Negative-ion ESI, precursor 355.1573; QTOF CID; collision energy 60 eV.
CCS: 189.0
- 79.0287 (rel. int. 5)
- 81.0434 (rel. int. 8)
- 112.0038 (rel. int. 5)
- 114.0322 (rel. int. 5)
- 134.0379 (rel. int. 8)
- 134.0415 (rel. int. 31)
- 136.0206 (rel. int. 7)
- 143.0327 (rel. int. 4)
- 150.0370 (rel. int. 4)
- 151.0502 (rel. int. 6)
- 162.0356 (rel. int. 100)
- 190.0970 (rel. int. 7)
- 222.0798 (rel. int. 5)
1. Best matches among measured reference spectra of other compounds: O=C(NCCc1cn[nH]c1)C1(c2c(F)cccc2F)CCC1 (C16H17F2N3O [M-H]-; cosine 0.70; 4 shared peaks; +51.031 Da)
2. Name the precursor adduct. [M-H]-
3. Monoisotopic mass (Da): 356.1649
4. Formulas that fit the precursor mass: C19H21FN4O2 (-0.8 ppm), C10H24N6O8 (-2.8 ppm), C12H26F2N6S2 (+4.9 ppm), C21H24O5 (+6.2 ppm), C13H23F3N4O4 (-7.2 ppm); 58 CHNOPSFCl formulas within 10 ppm
5. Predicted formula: C19H21FN4O2
6. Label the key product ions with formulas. 150.0370 C8H5FNO-, 136.0206 C7H3FNO-, 134.0415 C8H5FN-
7. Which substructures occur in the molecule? amide, lactam, benzene ring, pyrrolidine, pyrazole, aryl fluoride
8. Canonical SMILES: C(c1cnn(C)c1)C1CCN(C(=O)C2CC(=O)Nc3cc(F)ccc32)C1
